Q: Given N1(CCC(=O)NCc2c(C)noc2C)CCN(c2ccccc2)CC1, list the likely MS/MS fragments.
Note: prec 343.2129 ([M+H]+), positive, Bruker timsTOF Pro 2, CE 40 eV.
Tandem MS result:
{70.065, 39} {77.039, 3} {104.050, 14} {110.061, 2} {132.081, 86} {147.092, 2} {160.100, 27} {175.124, 100}
CCS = 191.8
